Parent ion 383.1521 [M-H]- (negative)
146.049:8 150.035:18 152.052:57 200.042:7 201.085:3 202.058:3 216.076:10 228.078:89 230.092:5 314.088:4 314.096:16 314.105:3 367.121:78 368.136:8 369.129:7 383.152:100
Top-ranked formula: C20H21FN4O3. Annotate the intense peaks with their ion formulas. 228.078 C12H10N3O2-, 152.052 C8H7FNO-, 146.049 C8H6N2O-. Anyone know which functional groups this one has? amide; methoxy; aniline nitrogen; benzene ring; piperazine; imidazole; aryl fluoride. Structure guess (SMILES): COc1cc(N2CCN(C(=O)c3ccc4c(c3)[nH]c(=O)n4C)CC2)ccc1F. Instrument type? Bruker timsTOF Pro 2. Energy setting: 40 eV. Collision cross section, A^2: 216.0.
